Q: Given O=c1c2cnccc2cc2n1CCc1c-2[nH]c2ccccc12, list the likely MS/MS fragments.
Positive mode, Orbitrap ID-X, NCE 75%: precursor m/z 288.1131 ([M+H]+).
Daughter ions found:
78.0335:10 79.0412:7 80.0491:12 92.0491:11 106.0285:6 115.0538:10 117.0443:55 143.0473:8 145.0393:33 218.0837:10 219.0916:14 243.0917:8 244.0870:55 245.0951:20 262.0976:10 271.0863:7 272.0821:64 273.0899:100 286.0977:73 288.1134:34
